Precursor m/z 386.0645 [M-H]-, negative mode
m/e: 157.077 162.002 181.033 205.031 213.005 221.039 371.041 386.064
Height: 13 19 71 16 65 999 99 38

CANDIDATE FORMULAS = C18H17N3O3S2 (+1.7 ppm), C8H21ClF2N5O4PS (+2.4 ppm), C16H19FNO5PS (+3.1 ppm), C20H18ClNO3S (+5.6 ppm); 170 CHNOPSFCl formulas within 10 ppm
FORMULA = C18H17N3O3S2
PRECURSOR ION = C18H16N3O3S2-
RDBE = 12
GROUPS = methoxy; sulfonamide; benzene ring
SMILES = COc1ccc(-c2nnc(NS(=O)(=O)c3ccc4c(c3)CCC4)s2)cc1
INSTRUMENT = Bruker timsTOF Pro 2
COLLISION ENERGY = 40 eV
CCS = 198.5
